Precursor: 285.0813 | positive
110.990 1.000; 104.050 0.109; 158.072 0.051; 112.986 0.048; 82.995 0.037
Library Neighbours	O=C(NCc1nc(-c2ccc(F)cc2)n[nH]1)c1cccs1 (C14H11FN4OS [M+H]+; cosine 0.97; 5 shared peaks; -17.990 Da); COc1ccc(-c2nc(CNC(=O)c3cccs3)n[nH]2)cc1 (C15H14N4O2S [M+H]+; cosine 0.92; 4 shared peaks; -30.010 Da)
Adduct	[M+H]+
Formula	C14H12N4OS
Smiles	O=C(NCc1nc(-c2ccccc2)n[nH]1)c1cccs1
Instrument	Bruker timsTOF Pro 2
Collision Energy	40 eV
Ccs	165.8
